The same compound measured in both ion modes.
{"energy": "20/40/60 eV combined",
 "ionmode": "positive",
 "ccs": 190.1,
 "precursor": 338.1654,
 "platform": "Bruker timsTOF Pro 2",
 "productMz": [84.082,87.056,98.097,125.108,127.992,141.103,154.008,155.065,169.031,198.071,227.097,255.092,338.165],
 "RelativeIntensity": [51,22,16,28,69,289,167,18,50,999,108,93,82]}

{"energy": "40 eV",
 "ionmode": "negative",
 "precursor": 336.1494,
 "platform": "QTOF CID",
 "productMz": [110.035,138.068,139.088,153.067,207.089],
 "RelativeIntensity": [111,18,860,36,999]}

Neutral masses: 337.1581 from 338.1654 as [M+H]+, 337.1567 from 336.1494 as [M-H]-.
Deduce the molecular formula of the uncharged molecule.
C15H23N5O2S
Major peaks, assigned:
from the [M+H]+ precursor, 255.092 C10H15N4O2S+; 227.097 C9H15N4OS+; 198.071 C8H12N3OS+; 154.008 C5H4N3OS+; 141.103 C7H13N2O+
Which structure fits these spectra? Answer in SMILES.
CCC(CC)c1nnc(NC(=O)N2CC(=O)N(CC3CC3)C2)s1
